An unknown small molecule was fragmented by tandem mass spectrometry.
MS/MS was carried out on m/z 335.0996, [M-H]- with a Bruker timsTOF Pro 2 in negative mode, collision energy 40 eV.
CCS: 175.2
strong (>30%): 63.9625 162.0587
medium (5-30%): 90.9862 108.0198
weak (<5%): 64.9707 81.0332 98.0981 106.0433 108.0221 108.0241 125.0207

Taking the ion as [M-H]-, the neutral mass is 335.0996 + 1.0073 = 336.1069 Da.
formula_candidates=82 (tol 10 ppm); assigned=C12H18F2N4O3S; error=+0.3 ppm; rdbe=5
MS2 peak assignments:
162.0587 C6H12NO2S-, loss of C6H5F2N3O
108.0198 C4H2N3O-, loss of C8H15F2NO2S
90.9862 C2H3O2S-, loss of C10H14F2N4O
64.9707 HO2S-, loss of C12H16F2N4O
63.9625 O2S-, loss of C12H17F2N4O
Substructures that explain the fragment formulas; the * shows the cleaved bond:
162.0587 *N1CCS(=O)(=O)CC(C)C1
108.0198 *C(=O)Nc1cnn(*)c1
Conclusion: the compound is CC1CN(C(=O)Nc2cnn(CC(F)F)c2)CCS(=O)(=O)C1, formula C12H18F2N4O3S.
